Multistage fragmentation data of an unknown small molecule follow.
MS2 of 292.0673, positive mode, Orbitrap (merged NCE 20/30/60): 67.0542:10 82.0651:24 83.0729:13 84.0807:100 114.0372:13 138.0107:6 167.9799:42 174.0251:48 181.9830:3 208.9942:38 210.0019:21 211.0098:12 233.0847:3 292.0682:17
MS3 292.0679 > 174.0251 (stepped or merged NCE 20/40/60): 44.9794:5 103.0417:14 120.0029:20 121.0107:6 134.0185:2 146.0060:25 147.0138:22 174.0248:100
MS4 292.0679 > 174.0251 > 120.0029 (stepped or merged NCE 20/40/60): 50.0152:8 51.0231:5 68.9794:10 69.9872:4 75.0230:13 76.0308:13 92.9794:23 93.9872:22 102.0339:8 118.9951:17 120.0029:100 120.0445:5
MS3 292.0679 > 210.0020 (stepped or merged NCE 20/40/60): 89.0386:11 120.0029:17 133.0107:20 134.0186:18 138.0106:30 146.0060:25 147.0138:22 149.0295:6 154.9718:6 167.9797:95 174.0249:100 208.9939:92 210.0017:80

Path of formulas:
C14H15ClN3S+ -(C5H9ClN)-> C9H6N2S+ -(C2H2N2)-> C7H4S+
C14H15ClN3S+ -(C5H8N)-> C9H7ClN2S+
Question: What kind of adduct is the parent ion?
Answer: [M+H]+
Question: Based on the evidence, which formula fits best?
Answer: C14H14ClN3S
Question: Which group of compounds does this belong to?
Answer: Azoles / Thiazoles
Question: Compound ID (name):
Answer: CPTH2
Question: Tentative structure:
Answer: Clc1ccc(-c2csc(NN=C3CCCC3)n2)cc1
